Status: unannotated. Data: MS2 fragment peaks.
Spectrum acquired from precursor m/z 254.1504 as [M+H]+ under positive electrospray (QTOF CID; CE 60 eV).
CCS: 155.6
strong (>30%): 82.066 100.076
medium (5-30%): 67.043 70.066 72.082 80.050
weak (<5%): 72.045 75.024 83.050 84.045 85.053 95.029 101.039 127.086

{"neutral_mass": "253.1426", "precursor_ion": "C12H20N3O3+", "fragments": "100.076 C5H10NO+; 82.066 C5H8N+; 72.082 C4H10N+", "formula": "C12H19N3O3", "rdbe": "5", "groups": "amide; secondary amine; morpholine", "smiles": "Cc1cc(CN(C)C(=O)C2NCCOC2C)no1"}
